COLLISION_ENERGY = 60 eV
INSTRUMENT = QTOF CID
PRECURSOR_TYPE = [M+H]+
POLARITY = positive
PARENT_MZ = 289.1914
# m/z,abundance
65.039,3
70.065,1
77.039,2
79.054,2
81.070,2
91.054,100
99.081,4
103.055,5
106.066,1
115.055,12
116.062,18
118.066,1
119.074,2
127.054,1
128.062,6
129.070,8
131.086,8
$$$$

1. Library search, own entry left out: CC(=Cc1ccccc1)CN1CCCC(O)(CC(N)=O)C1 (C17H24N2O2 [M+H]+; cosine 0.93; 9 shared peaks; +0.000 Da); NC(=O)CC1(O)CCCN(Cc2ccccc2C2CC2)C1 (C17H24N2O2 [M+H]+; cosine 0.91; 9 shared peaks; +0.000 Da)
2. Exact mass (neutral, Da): 288.1838
3. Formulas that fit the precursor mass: C17H24N2O2 (+1.2 ppm), C14H25FN2O3 (-2.8 ppm), C15H29O3P (-4.5 ppm), C12H24F4N2O (+5.7 ppm); 10 CHNOPSFCl formulas within 10 ppm
4. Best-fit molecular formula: C17H24N2O2
5. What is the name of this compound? 1-[cyclopropyl(phenyl)methyl]-3-[1-(oxolan-2-yl)ethyl]urea
6. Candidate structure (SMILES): CC(NC(=O)NC(c1ccccc1)C1CC1)C1CCCO1
